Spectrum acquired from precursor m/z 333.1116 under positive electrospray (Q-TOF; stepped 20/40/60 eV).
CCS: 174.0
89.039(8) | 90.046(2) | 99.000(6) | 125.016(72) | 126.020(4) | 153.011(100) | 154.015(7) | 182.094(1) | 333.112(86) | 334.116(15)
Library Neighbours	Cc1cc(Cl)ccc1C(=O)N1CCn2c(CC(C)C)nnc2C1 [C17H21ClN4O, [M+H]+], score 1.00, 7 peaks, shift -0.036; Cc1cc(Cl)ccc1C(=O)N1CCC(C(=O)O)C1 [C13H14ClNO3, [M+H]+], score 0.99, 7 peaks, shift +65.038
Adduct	[M+H]+
Formula	C16H17ClN4O2
Fragments	153.011 C8H6ClO+; 125.016 C7H6Cl+; 89.039 C7H5+
Smiles	Cc1c(Cl)cccc1C(=O)N1CCC(c2cc(O)nc(N)n2)C1
